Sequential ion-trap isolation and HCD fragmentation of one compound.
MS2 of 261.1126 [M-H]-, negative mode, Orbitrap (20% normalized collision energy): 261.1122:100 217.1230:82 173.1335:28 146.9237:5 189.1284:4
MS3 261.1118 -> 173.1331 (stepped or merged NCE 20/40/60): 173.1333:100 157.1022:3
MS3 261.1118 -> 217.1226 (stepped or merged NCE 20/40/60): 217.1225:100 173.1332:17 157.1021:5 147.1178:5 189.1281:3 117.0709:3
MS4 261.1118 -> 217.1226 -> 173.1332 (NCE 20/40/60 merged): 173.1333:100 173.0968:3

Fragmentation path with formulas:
C15H17O4- -(C2O4)-> C13H17-
C15H17O4- -(CO2)-> C14H17O2- -(CO2)-> C13H17-
{"formula": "C15H18O4", "class": "Prenol lipids / Terpene lactones", "smiles": "C=C1C(=O)OCC2C(C(=O)O)=CC3CC(C)(C)CC132", "name": "pentalenolactone E"}
